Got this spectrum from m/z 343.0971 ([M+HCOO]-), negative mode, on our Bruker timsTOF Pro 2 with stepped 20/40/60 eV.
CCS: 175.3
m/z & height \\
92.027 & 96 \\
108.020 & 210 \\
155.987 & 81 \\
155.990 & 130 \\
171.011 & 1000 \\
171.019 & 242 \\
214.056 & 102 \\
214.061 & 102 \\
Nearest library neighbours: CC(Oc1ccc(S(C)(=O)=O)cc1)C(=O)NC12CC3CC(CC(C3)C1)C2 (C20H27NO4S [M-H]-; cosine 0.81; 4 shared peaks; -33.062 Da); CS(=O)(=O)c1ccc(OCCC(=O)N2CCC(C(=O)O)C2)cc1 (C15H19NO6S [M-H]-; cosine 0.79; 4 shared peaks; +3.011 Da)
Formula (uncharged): C13H18N2O4S
Annotation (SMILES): CS(=O)(=O)c1ccc(OCCNC(=O)NC2CC2)cc1
